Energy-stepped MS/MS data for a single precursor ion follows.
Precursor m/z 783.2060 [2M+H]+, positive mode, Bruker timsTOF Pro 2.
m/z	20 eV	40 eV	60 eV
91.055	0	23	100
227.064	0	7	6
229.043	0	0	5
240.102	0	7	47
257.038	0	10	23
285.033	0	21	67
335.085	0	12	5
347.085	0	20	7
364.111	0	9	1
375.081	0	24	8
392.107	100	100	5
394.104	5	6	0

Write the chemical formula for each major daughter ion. 285.033 C14H9N2O3S+, 240.102 C15H14NO2+, 91.055 C7H7+
Formula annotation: C21H17N3O3S
Elucidated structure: C(Oc1cccc(C(=O)NCc2ccccc2)c1)c1nc(-c2ccsc2)no1
